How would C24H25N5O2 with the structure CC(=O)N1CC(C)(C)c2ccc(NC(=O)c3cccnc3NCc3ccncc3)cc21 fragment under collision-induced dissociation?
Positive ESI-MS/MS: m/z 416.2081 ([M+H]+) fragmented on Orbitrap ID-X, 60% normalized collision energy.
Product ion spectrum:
212.0818	100 = C12H10N3O+
92.0491	100 = C6H6N+
65.0382	8
195.0550	7 = C12H7N2O+
80.0491	7 = C5H6N+
184.0866	5 = C11H10N3+
108.0440	4 = C6H6NO+
183.0789	3 = C11H9N3+
169.0758	2 = C11H9N2+
167.0601	2 = C11H7N2+
